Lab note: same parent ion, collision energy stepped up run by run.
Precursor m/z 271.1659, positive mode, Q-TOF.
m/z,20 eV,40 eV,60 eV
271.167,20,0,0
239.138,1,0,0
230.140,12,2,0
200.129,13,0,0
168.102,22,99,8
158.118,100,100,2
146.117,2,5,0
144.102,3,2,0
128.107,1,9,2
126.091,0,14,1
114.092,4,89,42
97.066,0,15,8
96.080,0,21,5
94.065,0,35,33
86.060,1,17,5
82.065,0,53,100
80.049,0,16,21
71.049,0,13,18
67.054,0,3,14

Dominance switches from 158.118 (C8H16NO2+) to 82.065 (C5H8N+) across the collision energy range.
Adduct: [M+H]+
Fragments: 200.129 C10H18NO3+; 168.102 C9H14NO2+; 158.118 C8H16NO2+; 126.091 C7H12NO+; 114.092 C6H12NO+; 97.066 C6H9O+; 96.080 C6H10N+; 94.065 C6H8N+
Formula: C13H22N2O4
Smiles: COCC1CC(OC)CN1C(=O)C1CN(C(C)=O)C1
